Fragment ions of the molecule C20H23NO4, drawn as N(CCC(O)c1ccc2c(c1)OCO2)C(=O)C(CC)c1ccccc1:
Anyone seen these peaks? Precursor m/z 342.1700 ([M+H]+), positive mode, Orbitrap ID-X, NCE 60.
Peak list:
# STRONG [over 30%]
149.0593 [C9H9O2+] 164.0703 [C9H10NO2+] 151.0632 107.0487 [C7H7O+]
# MEDIUM [5 to 30%]
95.0361 91.0539 [C7H7+] 84.0803 [C5H10N+] 105.0695 [C8H9+] 79.0538 [C6H7+] 192.0654 [C10H10NO3+] 135.0436 [C8H7O2+] 95.0488 [C6H7O+] 108.0439 55.0539 [C4H7+] 57.0697 [C4H9+]
